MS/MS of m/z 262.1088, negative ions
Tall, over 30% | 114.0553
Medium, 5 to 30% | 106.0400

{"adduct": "[M-H]-", "formula": "C14H17NO4", "smiles": "COc1ccc(CC(=O)N2CCC(C(=O)O)C2)cc1", "name": "1-[2-(4-methoxyphenyl)acetyl]pyrrolidine-3-carboxylic acid", "instrument": "Bruker timsTOF Pro 2", "collision_energy": "40 eV", "ccs": "175.1"}
